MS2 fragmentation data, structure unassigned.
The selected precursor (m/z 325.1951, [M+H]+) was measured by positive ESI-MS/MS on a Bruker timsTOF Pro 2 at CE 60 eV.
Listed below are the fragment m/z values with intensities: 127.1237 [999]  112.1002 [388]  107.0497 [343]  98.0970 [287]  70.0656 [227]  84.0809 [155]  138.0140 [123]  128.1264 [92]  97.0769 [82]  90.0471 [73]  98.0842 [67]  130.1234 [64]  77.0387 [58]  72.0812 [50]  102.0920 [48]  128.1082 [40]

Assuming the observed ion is [M+H]+, M is 325.1951 - 1.0073 = 324.1878 Da.
27 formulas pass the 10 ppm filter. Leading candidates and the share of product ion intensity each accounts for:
C17H28N2O2S +2.1 ppm, 97%
C17H25FN2O3 +9.0 ppm, 93%
C14H24N6O3 -9.8 ppm, 93%
Only C17H28N2O2S explains m/z 138.0140, assigning it to C7H6OS+; C14H24N6O3 does not.
Preferred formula C17H28N2O2S -- +2.1 ppm, RDBE 5, strongest fragment support.
Reading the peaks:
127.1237 C7H15N2+, loss of C10H14O2S
112.1002 C6H12N2+, loss of C11H17O2S
98.0970 C6H12N+, loss of C11H17NO2S
84.0809 C5H10N+, loss of C12H19NO2S
70.0656 C4H8N+, loss of C13H21NO2S
Cleaved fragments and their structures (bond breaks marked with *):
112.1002 *N1CC(C)N(*)C(C)C1
Formula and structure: C17H28N2O2S; COCCN1C(C)CN(Cc2ccc(S(C)=O)cc2)CC1C
